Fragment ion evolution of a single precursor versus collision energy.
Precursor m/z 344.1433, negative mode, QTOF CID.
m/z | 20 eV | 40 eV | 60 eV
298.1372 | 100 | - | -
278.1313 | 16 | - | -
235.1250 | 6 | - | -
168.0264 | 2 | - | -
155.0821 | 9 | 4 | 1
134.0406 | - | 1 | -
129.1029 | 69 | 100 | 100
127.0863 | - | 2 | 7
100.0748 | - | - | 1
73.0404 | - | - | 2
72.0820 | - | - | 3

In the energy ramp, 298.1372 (C14H18F2N3O2-) starts as the base peak and 129.1029 (C6H13N2O-) ends as it.
{"adduct": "[M+HCOO]-", "fragments": "298.1372 C14H18F2N3O2-, 278.1313 C14H17FN3O2-, 129.1029 C6H13N2O-", "formula": "C14H19F2N3O2", "smiles": "CC(C)CNC(=O)CNC(=O)NCc1cc(F)ccc1F"}
